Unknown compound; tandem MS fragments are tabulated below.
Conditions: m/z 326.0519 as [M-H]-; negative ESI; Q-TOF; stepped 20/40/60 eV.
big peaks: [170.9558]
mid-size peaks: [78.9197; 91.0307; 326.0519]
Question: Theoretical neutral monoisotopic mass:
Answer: 327.0582
Question: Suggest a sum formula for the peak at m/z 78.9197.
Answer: Br-
Question: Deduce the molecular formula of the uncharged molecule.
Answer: C13H18BrN3O2
Question: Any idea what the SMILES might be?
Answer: CCC1(NC(=O)Nc2ccncc2Br)CCOCC1
Question: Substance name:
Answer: 1-(3-bromopyridin-4-yl)-3-(4-ethyloxan-4-yl)urea
